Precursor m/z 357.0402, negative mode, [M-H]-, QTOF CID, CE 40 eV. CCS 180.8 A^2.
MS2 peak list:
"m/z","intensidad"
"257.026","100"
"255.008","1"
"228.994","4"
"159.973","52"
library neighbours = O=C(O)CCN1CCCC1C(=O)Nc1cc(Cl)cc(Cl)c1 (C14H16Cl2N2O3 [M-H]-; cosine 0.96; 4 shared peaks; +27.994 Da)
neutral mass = 358.0487
formula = C15H16Cl2N2O4
fragments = 257.026 C11H11Cl2N2O-; 228.994 C9H7Cl2N2O-; 159.973 C6H4Cl2N-
groups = carboxylic acid; amide; benzene ring; pyrrolidine; aryl chloride
smiles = O=C(CCC(=O)O)N1CCCC1C(=O)Nc1cc(Cl)cc(Cl)c1
